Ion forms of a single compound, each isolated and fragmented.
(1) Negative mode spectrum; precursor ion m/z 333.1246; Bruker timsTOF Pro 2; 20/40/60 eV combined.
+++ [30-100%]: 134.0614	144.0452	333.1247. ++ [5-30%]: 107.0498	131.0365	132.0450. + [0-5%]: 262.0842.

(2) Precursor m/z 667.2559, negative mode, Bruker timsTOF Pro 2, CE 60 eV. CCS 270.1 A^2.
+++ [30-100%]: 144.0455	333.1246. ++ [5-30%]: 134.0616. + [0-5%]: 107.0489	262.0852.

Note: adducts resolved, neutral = 334.1319 from 333.1246 as [M-H]-, 334.1316 from 667.2559 as [2M-H]-.
Predicted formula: C20H18N2O3
Main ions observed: from the [M-H]- precursor, 144.0452 C9H6NO-; 134.0614 C8H8NO-; 132.0450 C8H6NO-; 131.0365 C8H5NO-; 107.0498 C7H7O-
What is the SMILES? Cc1cccc2c1OCCC2NC(=O)c1c[nH]c(=O)c2ccccc12
